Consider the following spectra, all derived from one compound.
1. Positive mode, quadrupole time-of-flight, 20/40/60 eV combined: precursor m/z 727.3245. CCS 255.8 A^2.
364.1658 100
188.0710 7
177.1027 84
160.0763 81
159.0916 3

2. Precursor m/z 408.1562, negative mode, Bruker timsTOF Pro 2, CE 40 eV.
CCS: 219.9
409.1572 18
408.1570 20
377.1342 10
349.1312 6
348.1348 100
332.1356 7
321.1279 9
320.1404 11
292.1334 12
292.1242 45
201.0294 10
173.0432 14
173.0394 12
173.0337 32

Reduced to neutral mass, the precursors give 363.1586 from 727.3245 as [2M+H]+, 363.1580 from 408.1562 as [M+HCOO]-.
Formula:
C21H21N3O3
Product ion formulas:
from the [2M+H]+ precursor, 364.1658 C21H22N3O3+; 188.0710 C11H10NO2+; 177.1027 C10H13N2O+; 160.0763 C10H10NO+; 159.0916 C10H11N2+
Predicted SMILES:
COc1ccc2[nH]cc(CC(=O)Nc3ccccc3N3CCCC3=O)c2c1
